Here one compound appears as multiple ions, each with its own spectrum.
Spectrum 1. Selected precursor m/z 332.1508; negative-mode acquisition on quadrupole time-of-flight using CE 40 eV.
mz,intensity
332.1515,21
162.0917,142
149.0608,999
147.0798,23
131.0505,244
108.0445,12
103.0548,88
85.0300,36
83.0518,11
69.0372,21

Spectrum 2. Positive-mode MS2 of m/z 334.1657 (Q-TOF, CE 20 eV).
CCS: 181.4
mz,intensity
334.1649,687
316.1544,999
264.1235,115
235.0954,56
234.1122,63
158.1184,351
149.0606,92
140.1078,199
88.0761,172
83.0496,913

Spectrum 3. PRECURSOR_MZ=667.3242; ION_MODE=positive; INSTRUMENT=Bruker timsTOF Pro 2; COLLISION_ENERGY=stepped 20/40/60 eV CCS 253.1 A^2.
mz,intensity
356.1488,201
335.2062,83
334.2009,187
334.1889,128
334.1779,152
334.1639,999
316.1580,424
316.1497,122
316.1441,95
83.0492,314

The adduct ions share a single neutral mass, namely 333.1581 from 332.1508 as [M-H]-, 333.1584 from 334.1657 as [M+H]+, 333.1585 from 667.3242 as [2M+H]+.
- Determine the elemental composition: C18H23NO5
- Interpreted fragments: from the [M+H]+ precursor, 316.1544 C18H22NO4+; 158.1184 C8H16NO2+; 140.1078 C8H14NO+; 88.0761 C4H10NO+; 83.0496 C5H7O+
- Give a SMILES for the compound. c1cc(C(=O)O)ccc1CCC(=O)N1CC(C)OC2(CCOC2)C1
- Compound: 4-(3-{7-methyl-2,6-dioxa-9-azaspiro[4.5]decan-9-yl}-3-oxopropyl)benzoic acid
